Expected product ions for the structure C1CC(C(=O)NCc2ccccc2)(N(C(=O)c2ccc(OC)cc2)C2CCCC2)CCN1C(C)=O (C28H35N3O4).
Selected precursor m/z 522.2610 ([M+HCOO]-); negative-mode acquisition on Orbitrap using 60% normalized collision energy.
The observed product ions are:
41.9979 4, 44.9975 56, 58.0291 28, 82.0653 8, 84.0446 11, 93.0335 4, 97.0650 8, 106.0652 6, 107.0366 17, 108.0206 6, 120.0204 5, 124.0756 100, 160.0391 6, 198.0908 15, 201.0652 42, 215.1173 9, 218.1168 24, 240.1013 6, 258.1228 6
